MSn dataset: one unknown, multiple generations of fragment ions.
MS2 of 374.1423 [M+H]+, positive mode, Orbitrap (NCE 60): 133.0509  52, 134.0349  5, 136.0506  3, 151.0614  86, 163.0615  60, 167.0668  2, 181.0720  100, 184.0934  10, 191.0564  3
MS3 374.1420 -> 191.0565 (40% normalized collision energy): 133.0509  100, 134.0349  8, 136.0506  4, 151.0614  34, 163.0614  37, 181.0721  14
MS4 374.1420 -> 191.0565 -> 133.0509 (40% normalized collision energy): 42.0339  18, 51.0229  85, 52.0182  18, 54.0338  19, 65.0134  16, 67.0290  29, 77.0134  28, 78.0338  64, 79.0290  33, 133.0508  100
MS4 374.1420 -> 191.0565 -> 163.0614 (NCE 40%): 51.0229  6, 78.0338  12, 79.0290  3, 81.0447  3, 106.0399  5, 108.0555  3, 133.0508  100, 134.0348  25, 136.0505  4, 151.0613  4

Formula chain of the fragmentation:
C18H18F2N5O2+ -(C10H11F2N)-> C8H7N4O2+ -(C2H2O2)-> C6H5N4+
C18H18F2N5O2+ -(C10H11F2N)-> C8H7N4O2+ -(CO)-> C7H7N4O+
1. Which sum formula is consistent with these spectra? C18H17F2N5O2
2. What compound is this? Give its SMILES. Cn1ncc2c(=O)n(CC(=O)N3CCC(c4c(F)cccc4F)C3)cnc21
